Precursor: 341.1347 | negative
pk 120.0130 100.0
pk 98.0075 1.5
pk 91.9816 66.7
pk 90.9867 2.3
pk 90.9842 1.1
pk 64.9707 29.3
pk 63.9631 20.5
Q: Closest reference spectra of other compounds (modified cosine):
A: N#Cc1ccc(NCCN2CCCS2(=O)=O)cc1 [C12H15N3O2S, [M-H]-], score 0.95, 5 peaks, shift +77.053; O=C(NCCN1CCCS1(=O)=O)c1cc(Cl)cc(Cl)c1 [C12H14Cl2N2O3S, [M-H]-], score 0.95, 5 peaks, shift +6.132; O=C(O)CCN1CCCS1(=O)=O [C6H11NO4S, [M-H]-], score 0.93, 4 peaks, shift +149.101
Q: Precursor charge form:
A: [M-H]-
Q: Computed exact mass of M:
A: 342.1413
Q: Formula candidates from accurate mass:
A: C16H23FN2O3S (+1.9 ppm), C16H18N6O3 (-6.0 ppm), C10H24Cl2N8O (-8.9 ppm), C21H23ClO2 (+9.7 ppm); 64 CHNOPSFCl formulas within 10 ppm
Q: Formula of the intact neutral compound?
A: C16H23FN2O3S
Q: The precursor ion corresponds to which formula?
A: C16H22FN2O3S-
Q: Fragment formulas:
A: 120.0130 C3H6NO2S-; 91.9816 CH2NO2S-; 64.9707 HO2S-
Q: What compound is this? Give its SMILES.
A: CC(C)(C)C(NC(=O)CN1CCCS1(=O)=O)c1ccc(F)cc1
Q: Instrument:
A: Bruker timsTOF Pro 2
Q: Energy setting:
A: 60 eV
Q: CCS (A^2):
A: 179.2
